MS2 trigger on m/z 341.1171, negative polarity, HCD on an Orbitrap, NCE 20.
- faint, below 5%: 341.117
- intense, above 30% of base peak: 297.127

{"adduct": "[M-H]-", "formula": "C15H22N2O5S", "precursor_ion": "C15H21N2O5S-", "fragments": "297.127 C14H21N2O3S-", "neutral_losses": "CO2 (carbon dioxide) to 297.127", "smiles": "COc1ccc(C(=O)O)c(S(=O)(=O)NCC2CC(N(C)C)C2)c1"}
